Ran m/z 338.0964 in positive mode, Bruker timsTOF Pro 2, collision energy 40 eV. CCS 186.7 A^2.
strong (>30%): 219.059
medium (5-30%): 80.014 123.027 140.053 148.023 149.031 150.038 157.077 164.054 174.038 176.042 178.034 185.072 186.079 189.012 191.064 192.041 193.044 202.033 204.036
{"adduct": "[M+H]+", "formula": "C18H15N3O2S", "smiles": "Cc1ccc(-c2ccc(=O)n(CCOc3ccc(C#N)cc3)n2)s1"}
